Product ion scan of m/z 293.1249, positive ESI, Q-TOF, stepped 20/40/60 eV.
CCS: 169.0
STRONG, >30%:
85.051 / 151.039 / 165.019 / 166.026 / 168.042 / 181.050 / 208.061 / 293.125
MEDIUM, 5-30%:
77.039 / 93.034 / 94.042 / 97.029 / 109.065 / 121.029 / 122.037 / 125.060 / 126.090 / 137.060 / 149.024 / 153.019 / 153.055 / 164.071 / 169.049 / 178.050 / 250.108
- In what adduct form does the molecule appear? [M+H]+
- Elemental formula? C13H16N4O4
- Assigned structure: CCCn1nnnc1COc1ccc(C(=O)O)cc1OC
